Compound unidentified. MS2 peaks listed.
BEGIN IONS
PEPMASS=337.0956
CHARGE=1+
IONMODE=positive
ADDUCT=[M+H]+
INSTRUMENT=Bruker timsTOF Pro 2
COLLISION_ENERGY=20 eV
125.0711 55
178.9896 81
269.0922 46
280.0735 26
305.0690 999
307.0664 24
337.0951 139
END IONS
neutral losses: CH4O (methanol) to 305.0690
formula: C16H17ClN2O4
smiles: COCCN1CCN(C(=O)c2oc3ccccc3c2Cl)CC1=O
name: 4-(3-chloro-1-benzofuran-2-carbonyl)-1-(2-methoxyethyl)piperazin-2-one
